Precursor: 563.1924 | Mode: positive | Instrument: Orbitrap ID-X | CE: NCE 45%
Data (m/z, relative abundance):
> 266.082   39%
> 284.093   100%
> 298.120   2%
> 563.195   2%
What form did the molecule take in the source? [M+H]+. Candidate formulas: C32H26N4O6 (-0.2 ppm), C17H38F3N4O7PS2 (-3.6 ppm), C16H29ClF2N10O8 (+4.4 ppm); 326 CHNOPSFCl formulas within 5 ppm. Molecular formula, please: C32H26N4O6. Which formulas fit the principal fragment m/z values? 266.082 C16H12NO3+. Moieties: amide; ketone; methoxy; benzene ring; pyridine. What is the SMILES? COc1cc2nccc(Oc3ccc(NC(=O)c4cc5c(n(-c6ccccc6)c4=O)CCCC5=O)nc3)c2cc1OC.
